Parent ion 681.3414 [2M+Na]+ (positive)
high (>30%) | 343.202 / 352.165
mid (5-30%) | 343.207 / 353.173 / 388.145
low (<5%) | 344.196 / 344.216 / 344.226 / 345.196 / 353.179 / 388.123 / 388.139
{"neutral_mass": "329.1773", "formula": "C15H27N3O3S", "instrument": "Bruker timsTOF Pro 2", "collision_energy": "20 eV", "ccs": "255.1"}
